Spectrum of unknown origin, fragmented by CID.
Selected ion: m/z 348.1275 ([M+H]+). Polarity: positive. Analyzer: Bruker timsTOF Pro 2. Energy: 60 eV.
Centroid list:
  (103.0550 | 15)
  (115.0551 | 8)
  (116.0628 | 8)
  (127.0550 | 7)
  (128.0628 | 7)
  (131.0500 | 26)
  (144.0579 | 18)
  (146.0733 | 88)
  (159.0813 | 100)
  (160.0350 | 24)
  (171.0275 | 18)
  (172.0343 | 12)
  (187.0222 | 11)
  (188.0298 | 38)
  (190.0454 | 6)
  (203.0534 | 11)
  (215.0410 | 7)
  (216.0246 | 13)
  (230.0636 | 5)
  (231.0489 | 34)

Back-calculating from [M+H]+, 348.1275 - 1.0073 yields a neutral mass of 347.1202 Da.
Even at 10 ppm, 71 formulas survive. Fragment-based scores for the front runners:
C9H23FN5O4PS +2.8 ppm, 89%
C15H20ClF2N3O2 -2.8 ppm, 96%
C18H21NO4S +3.2 ppm, 100%
C16H18FN5OS -4.0 ppm, 90%
Most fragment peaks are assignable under C18H21NO4S, so it is kept (+3.2 ppm, RDBE 9).
Fragment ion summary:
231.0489 C13H11O2S+, loss of C5H11NO2
216.0246 C12H8O2S+, loss of C6H14NO2
215.0410 C12H9NOS+, loss of C6H13O3
203.0534 C12H11OS+, loss of C6H11NO3
188.0298 C11H8OS+, loss of C7H14NO3
187.0222 C11H7OS+, loss of C7H15NO3
172.0343 C11H8S+, loss of C7H14NO4
171.0275 C11H7S+, loss of C7H15NO4
160.0350 C10H8S+, loss of C8H14NO4
Everything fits N-[3-(hydroxymethyl)oxolan-3-yl]-4-(4-methoxyphenyl)-5-methylthiophene-2-carboxamide, C18H21NO4S, SMILES COc1ccc(-c2cc(C(=O)NC3(CO)CCOC3)sc2C)cc1.
